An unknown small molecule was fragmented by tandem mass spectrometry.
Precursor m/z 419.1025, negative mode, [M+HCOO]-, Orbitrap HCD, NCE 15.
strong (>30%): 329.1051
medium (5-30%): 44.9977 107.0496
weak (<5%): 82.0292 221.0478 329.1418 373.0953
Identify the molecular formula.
C19H19ClN2O4
Predicted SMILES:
Cc1ccccc1OCC(=O)NCC1CN(c2cccc(Cl)c2)C(=O)O1
